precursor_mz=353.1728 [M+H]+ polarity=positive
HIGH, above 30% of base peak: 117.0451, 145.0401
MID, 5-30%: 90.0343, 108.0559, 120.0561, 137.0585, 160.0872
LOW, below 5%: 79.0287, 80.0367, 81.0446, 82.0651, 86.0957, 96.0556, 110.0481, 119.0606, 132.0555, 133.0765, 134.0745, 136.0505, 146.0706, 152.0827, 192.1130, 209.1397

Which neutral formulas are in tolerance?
C10H22ClFN10O (+1.3 ppm), C23H25FS (-1.6 ppm), C18H20N6O2 (+2.1 ppm), C23H22F2O (+4.7 ppm), C19H29O2PS (+8.3 ppm); 58 CHNOPSFCl formulas within 10 ppm
Predicted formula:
C18H20N6O2
Peak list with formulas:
160.0872 C9H10N3+; 145.0401 C8H5N2O+; 120.0561 C6H6N3+; 117.0451 C7H5N2+; 108.0559 C5H6N3+
Does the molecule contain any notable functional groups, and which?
amide, methoxy, benzene ring, pyrrolidine, imidazole, pyrimidine
SMILES:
COC1CC(CNC(=O)c2ccc3[nH]cnc3c2)N(c2ccncn2)C1
MS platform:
Bruker timsTOF Pro 2
Collision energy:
60 eV
Collision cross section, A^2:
190.2
